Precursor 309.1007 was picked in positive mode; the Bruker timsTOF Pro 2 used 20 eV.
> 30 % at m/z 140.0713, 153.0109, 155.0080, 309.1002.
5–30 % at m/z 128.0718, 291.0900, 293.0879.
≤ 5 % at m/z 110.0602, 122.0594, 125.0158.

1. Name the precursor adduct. [M+H]+
2. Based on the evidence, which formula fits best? C15H17ClN2O3
3. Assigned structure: Cc1ccc(C(=O)N2CC3(CC(O)CNC3=O)C2)cc1Cl
4. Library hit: 2-(3-chloro-4-methylbenzoyl)-8-hydroxy-2,6-diazaspiro[3.5]nonan-5-one
